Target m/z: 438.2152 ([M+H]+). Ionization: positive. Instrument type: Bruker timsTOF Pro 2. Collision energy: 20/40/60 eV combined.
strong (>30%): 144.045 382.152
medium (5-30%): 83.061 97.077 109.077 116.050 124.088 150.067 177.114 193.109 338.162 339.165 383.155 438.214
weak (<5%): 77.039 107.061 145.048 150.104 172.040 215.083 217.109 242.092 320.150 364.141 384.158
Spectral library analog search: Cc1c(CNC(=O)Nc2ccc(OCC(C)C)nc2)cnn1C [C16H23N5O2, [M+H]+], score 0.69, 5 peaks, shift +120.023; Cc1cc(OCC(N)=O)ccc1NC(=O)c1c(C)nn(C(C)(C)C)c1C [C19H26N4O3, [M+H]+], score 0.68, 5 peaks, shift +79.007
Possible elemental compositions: C23H27N5O4 (+3.7 ppm), C20H37ClFN3S2 (-5.1 ppm), C13H28F5N9S (-6.7 ppm), C16H32FN7O2S2 (+8.3 ppm), C17H31F4NO7 (+9.7 ppm); 121 CHNOPSFCl formulas within 10 ppm
Which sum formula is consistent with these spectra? C23H27N5O4
Deduce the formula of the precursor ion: C23H28N5O4+
For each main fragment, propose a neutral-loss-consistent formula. 382.152 C19H20N5O4+, 338.162 C18H20N5O2+, 193.109 C9H13N4O+, 177.114 C9H13N4+, 144.045 C9H6NO+, 116.050 C8H6N+, 97.077 C5H9N2+, 83.061 C4H7N2+
Structure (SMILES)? Cn1ccnc1C1CN(C(=O)OC(C)(C)C)CCN1C(=O)c1cc(-c2ccccc2)no1
